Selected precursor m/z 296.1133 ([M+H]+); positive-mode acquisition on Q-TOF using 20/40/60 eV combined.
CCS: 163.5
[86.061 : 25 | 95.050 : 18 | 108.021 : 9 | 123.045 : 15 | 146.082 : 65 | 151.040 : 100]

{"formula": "C14H17NO6", "precursor_ion": "C14H18NO6+", "fragments": "151.040 C8H7O3+; 146.082 C6H12NO3+; 86.061 C4H8NO+", "name": "2-[4-(2-hydroxy-5-methoxybenzoyl)morpholin-3-yl]acetic acid", "smiles": "O=C(O)CC1COCCN1C(=O)c1cc(OC)ccc1O"}
